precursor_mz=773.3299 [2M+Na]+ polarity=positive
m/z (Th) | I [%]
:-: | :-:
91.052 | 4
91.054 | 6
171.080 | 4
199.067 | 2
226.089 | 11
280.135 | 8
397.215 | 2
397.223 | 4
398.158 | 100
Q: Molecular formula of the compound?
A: C21H21N5O2
Q: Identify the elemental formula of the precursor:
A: C42H42N10NaO4+
Q: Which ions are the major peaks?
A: 398.158 C21H21N5NaO2+, 171.080 C12H11O+, 91.054 C7H7+
Q: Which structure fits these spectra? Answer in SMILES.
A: COc1ccc2cc(CNC(=O)c3cn(C)nc3-c3cnn(C)c3)ccc2c1
Q: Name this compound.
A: N-[(6-methoxynaphthalen-2-yl)methyl]-1,1'-dimethyl-1H,1'H-[3,4'-bipyrazole]-4-carboxamide
Q: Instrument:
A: Bruker timsTOF Pro 2
Q: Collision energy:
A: 60 eV
Q: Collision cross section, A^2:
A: 271.5
